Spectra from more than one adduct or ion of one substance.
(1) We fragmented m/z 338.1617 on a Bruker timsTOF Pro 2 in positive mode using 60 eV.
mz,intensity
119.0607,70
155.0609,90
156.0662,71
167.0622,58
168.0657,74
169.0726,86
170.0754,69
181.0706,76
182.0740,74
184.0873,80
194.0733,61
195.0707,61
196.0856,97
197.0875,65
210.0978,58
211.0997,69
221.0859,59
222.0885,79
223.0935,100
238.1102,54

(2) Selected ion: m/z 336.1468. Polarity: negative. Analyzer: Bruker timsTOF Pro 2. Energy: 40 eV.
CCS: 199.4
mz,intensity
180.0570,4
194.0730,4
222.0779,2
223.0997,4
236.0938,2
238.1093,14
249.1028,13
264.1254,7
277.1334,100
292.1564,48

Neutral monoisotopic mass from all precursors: 337.1544 from 338.1617 as [M+H]+, 337.1541 from 336.1468 as [M-H]-.
- Determine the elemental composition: C18H19N5O2
- Fragment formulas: from the [M-H]- precursor, 292.1564 C17H18N5-, 264.1254 C15H14N5-, 238.1093 C13H12N5-, 223.0997 C13H11N4-, 180.0570 C11H6N3-
- Give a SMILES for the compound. Cc1nn(C)c2nc(C=Cc3cnn(C4CCC4)c3)cc(C(=O)O)c12
